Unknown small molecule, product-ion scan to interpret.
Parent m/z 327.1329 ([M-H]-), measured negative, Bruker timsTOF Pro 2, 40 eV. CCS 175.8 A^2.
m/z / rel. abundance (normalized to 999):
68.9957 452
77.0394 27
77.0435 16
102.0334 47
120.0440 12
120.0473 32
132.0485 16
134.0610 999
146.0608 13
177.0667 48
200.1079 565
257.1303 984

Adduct [M-H]- -> M = 327.1329 + 1.0073 = 328.1402 Da
Formula: C16H19F3N2O2, +1.0 ppm, RDBE 7 (one of 51 candidates at 10 ppm).
Assign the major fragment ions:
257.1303 C15H17N2O2-, loss of CHF3
200.1079 C13H14NO-, loss of C3H4F3NO
177.0667 C9H9N2O2-, loss of C7H9F3
134.0610 C8H8NO-, loss of C8H10F3NO
102.0334 C7H4N-, loss of C9H14F3NO2
68.9957 CF3-, loss of C15H18N2O2
Annotation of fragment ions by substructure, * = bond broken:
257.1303 *C1(NC(=O)c2cccc(C(=O)NC)c2)CCCCC1
200.1079 *c1cccc(C(=O)NC2(*)CCCCC2)c1
177.0667 *NC(=O)c1cccc(C(=O)NC)c1
134.0610 *c1cccc(C(=O)NC)c1
Record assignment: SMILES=CNC(=O)c1cccc(C(=O)NC2(C(F)(F)F)CCCCC2)c1; formula=C16H19F3N2O2
